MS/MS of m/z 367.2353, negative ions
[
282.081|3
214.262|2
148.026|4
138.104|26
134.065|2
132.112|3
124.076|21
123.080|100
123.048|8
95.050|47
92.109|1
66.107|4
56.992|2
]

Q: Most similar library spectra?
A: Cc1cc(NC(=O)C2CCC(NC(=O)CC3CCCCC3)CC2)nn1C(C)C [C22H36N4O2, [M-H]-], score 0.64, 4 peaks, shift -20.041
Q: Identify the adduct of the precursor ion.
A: [M+HCOO]-
Q: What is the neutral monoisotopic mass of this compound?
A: 322.2369
Q: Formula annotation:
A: C17H30N4O2
Q: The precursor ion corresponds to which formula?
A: C18H31N4O4-
Q: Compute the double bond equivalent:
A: 5
Q: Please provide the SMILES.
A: CC(C)c1nn(C)cc1NC(=O)NCC(C)(C)C1CCOCC1
Q: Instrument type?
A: Bruker timsTOF Pro 2
Q: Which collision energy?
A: 60 eV
Q: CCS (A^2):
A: 197.0
